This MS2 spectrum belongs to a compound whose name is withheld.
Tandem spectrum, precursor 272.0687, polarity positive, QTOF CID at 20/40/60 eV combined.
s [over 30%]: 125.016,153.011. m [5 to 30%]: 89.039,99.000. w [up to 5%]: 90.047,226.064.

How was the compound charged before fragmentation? [M+H]+. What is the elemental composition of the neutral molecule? C12H14ClNO4. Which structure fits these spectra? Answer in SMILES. Cc1ccc(C(=O)NCC(C)(O)C(=O)O)c(Cl)c1.
